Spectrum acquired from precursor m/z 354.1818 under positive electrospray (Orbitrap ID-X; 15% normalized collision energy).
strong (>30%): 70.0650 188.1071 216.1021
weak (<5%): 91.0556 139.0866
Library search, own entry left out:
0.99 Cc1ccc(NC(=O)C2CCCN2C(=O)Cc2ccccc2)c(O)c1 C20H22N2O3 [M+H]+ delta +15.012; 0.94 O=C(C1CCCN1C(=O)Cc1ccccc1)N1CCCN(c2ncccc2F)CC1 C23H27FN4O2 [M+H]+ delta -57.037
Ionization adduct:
[M+H]+
Determine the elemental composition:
C20H23N3O3
Assigned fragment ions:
216.1021 C13H14NO2+, 188.1071 C12H14NO+, 70.0650 C4H8N+
Characteristic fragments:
70.0650 = pyrrolinium (proline/pyrrolidine immonium)
Canonical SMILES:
COc1ccc(N(C)C(=O)C2CCCN2C(=O)Cc2ccccc2)cn1
